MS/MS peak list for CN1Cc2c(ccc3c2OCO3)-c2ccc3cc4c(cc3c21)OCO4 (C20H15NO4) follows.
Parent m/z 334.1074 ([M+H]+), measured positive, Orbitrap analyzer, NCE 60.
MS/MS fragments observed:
mz,intensity,formula
246.0915,3,C17H12NO+
261.0781,7,C17H11NO2+
276.1015,9,C18H14NO2+
289.0736,3,C18H11NO3+
290.0811,6,C18H12NO3+
304.0966,4,C19H14NO3+
318.0758,100,C19H12NO4+
319.0830,6,C19H13NO4+
